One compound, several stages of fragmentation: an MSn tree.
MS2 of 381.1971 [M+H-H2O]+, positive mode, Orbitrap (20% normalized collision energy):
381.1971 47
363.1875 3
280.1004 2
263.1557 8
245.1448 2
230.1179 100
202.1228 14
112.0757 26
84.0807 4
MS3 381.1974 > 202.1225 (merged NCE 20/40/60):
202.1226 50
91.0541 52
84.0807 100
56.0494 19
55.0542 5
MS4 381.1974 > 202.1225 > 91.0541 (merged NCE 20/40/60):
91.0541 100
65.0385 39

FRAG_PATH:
C23H26FN2O2+ -(C10H10FNO)-> C13H16NO+ -(C6H9NO)-> C7H7+
State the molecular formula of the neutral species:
C23H27FN2O3
Q: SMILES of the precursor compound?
CC(O)(CNC(=O)C1CCCN(C(=O)Cc2ccccc2)C1)c1ccc(F)cc1
